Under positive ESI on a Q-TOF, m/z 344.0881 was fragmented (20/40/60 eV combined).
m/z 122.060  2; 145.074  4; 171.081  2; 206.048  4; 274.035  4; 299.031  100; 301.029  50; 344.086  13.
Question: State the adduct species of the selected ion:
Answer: [M+Na]+
Question: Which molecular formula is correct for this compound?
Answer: C14H16ClN5O2
Question: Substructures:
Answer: amide, imide, aniline nitrogen, urea, benzene ring, pyrazole, aryl chloride
Question: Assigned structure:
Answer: CCNC(=O)NC(=O)CNc1cc(Cl)ccc1-n1cccn1
